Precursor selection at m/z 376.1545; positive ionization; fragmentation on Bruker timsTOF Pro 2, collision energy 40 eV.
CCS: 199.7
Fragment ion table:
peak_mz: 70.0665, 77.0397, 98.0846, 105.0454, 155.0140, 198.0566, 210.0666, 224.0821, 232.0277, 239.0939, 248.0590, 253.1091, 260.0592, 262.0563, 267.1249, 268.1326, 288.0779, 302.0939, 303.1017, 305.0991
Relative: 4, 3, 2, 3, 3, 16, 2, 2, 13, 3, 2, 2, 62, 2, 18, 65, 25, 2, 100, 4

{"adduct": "[M+H]+", "formula": "C18H22ClN5O2", "groups": "amide; tertiary amine; aniline nitrogen; benzene ring; piperazine; aryl chloride", "smiles": "C1CN(c2cnn(-c3ccccc3)c(=O)c2Cl)CCN1CC(=O)N(C)C", "name": "2-[4-(5-chloro-6-oxo-1-phenyl-1,6-dihydropyridazin-4-yl)piperazin-1-yl]-N,N-dimethylacetamide"}
